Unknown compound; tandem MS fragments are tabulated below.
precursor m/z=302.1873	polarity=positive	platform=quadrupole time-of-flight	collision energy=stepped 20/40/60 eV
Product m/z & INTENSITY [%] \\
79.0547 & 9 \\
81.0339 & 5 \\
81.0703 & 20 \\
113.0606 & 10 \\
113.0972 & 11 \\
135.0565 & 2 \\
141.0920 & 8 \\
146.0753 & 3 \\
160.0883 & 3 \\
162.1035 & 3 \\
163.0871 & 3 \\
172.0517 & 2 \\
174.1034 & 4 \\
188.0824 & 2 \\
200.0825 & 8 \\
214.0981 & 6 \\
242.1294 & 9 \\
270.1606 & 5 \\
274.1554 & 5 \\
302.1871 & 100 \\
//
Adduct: [M+H]+
Neutral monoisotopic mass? 301.1790
Ion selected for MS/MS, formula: C17H24N3O2+
Major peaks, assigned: 242.1294 C14H16N3O+, 113.0972 C7H13O+, 113.0606 C6H9O2+, 81.0703 C6H9+, 79.0547 C6H7+
Which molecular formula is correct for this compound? C17H23N3O2
Compute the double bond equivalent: 8
Detected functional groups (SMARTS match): amide, methoxy, benzene ring, pyrazole
Elucidated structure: C1(CCOC)(C(=O)Nc2ccc3cn(CC)nc3c2)CCC1
Proposed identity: N-(2-ethyl-2H-indazol-6-yl)-1-(2-methoxyethyl)cyclobutane-1-carboxamide
